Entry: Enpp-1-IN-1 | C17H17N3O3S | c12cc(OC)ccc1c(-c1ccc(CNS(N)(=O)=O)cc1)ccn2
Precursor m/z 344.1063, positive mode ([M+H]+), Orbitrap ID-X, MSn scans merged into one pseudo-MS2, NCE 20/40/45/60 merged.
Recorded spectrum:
190.065;8  191.073;22  192.081;16  193.089;8  204.081;10  206.097;34  219.092;13  220.100;61
222.115;19  235.100;15  236.107;11  249.115;47  263.118;69  265.134;100  327.080;8  344.107;25
